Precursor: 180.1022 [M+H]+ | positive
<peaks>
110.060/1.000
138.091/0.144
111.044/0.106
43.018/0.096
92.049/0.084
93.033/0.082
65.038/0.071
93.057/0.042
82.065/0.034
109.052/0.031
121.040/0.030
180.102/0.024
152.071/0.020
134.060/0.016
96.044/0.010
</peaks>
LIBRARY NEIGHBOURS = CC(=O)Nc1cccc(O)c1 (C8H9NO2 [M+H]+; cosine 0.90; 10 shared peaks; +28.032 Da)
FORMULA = C10H13NO2
CLASS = Anilides
GROUPS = amide; benzene ring
NAME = phenacetin
SMILES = CCOc1ccc(NC(C)=O)cc1
INSTRUMENT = Orbitrap ID-X
COLLISION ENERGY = NCE 45%
